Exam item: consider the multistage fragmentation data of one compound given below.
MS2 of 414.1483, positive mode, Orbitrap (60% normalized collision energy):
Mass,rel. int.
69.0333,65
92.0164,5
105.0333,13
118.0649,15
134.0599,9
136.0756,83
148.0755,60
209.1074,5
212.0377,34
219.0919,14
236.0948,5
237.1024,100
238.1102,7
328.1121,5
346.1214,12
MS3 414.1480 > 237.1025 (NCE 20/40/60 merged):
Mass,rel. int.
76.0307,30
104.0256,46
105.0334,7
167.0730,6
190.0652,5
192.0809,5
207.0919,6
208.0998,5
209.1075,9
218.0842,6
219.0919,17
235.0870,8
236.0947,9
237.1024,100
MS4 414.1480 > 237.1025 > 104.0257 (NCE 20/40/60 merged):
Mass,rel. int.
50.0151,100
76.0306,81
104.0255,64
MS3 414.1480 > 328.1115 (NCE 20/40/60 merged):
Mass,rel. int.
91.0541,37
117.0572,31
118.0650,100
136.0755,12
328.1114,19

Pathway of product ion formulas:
C21H24N3O4S+ -(C6H11NO3S)-> C15H13N2O+ -(C8H9N2)-> C7H4O+
C21H24N3O4S+ -(C4H6O2)-> C17H18N3O2S+
ADDUCT: [M+H]+
FORMULA: C21H23N3O4S
SMILES: CN(C)S(=O)(=O)c1ccc(C(=O)Nc2ccc3c(c2)N(C(=O)C2CC2)CC3)cc1
